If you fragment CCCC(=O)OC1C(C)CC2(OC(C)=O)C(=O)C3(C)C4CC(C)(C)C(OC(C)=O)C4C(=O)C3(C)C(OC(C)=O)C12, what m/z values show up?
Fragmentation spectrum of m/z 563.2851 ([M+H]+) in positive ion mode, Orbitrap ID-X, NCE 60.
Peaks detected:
+++, 30-100%: 79.054 81.070 83.049 95.085 123.080 145.101 171.117 173.096 183.117 187.112 191.107 239.180
